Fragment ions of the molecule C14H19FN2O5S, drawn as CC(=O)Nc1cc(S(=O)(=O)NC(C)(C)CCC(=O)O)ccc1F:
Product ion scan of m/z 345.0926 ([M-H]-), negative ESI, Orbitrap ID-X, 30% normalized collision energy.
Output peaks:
189.014 = 9% "C6H6FN2O2S-" | 211.018 = 100% "C8H7N2O3S-" | 231.025 = 96% "C8H8FN2O3S-" | 281.097 = 14% | 301.102 = 5% "C13H18FN2O3S-" | 307.077 = 7% | 325.087 = 10% "C14H17N2O5S-" | 345.094 = 23% "C14H18FN2O5S-"
